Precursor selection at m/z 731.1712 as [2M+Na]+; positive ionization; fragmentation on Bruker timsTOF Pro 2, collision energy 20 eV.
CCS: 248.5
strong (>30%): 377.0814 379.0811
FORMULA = C15H19ClN4O2S
